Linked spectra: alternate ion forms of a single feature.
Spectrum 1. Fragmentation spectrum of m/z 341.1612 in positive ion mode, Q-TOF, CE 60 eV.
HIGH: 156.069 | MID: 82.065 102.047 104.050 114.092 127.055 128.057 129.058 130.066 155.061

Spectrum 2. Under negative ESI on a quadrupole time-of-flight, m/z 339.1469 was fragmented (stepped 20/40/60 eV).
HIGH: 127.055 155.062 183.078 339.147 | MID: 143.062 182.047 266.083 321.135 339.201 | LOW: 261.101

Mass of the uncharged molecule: 340.1539 from 341.1612 as [M+H]+, 340.1542 from 339.1469 as [M-H]-.
Neutral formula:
C18H20N4O3
Write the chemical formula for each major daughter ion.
from the [M+H]+ precursor, 156.069 C10H8N2+; 155.061 C10H7N2+; 128.057 C5H8N2O2+; 114.092 C6H12NO+; 82.065 C5H8N+
Best-matching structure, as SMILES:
COCC1(C(N)=O)CCCN1C(=O)c1cnnc(-c2ccccc2)c1
